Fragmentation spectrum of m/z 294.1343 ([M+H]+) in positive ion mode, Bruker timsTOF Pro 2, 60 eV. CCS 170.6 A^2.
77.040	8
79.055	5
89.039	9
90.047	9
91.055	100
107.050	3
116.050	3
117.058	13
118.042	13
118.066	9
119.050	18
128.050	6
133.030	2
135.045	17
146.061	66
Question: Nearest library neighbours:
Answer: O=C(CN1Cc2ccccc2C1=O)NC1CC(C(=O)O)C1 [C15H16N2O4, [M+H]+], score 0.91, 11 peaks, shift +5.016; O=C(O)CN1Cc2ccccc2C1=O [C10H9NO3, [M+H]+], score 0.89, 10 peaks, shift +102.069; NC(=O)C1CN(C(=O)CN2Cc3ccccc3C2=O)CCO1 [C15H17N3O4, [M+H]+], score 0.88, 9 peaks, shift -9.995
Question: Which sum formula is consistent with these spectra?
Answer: C15H19NO5
Question: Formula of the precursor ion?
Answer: C15H20NO5+
Question: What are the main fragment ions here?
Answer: 146.061 C9H8NO+; 135.045 C8H7O2+; 119.050 C8H7O+; 117.058 C8H7N+; 91.055 C7H7+
Question: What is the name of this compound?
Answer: 2-({2-[(oxan-4-yloxy)methyl]phenyl}formamido)acetic acid
Question: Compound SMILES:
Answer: O=C(O)CNC(=O)c1ccccc1COC1CCOCC1
